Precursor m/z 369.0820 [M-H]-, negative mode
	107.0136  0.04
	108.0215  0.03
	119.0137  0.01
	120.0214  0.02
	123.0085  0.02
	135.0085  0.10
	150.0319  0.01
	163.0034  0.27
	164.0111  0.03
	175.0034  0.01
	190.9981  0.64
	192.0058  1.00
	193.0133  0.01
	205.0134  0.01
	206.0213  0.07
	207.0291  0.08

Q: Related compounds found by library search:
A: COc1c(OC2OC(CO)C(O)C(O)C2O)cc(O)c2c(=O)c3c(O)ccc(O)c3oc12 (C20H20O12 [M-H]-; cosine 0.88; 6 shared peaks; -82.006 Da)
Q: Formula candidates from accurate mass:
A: C14H20F2O7S (-1.4 ppm), C16H18O10 (-1.9 ppm), C11H18ClF2N6O2P (+2.0 ppm), C13H18F4N4S2 (-4.4 ppm); 72 CHNOPSFCl formulas within 5 ppm
Q: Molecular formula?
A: C16H18O10
Q: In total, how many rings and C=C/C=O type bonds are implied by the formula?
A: 8
Q: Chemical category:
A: Coumarin glycosides
Q: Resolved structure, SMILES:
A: COc1cc2ccc(=O)oc2c(OC2OC(CO)C(O)C(O)C2O)c1O
Q: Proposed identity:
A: Fraxin
Q: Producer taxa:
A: Fraxinus ornus, Fraxinus longicuspis, Fraxinus excelsior and others
Q: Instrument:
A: Orbitrap ID-X
Q: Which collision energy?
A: NCE 60%
